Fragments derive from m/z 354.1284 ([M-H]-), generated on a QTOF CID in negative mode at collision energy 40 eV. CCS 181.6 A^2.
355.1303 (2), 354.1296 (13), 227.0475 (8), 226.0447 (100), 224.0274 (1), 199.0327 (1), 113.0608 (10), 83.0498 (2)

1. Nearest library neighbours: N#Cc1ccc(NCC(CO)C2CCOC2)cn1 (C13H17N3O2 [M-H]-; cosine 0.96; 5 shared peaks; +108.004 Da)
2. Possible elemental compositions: C19H21N3O2S (+0.6 ppm), C14H24F2NO5P (-1.0 ppm), C11H25N5O4S2 (+2.5 ppm), C16H19F6NO (-4.0 ppm), C13H23ClF5NO2 (+5.4 ppm); 70 CHNOPSFCl formulas within 10 ppm
3. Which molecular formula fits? C19H21N3O2S
4. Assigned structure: OCC1(CNc2ncnc3scc(-c4ccccc4)c23)CCOCC1
5. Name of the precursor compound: {4-[({5-phenylthieno[2,3-d]pyrimidin-4-yl}amino)methyl]oxan-4-yl}methanol
